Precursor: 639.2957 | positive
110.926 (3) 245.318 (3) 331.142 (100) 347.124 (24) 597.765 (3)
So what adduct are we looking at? [2M+Na]+. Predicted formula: C19H20N2O2. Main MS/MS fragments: 331.142 C19H20N2NaO2+. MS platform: Bruker timsTOF Pro 2. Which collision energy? 60 eV. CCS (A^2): 237.7.
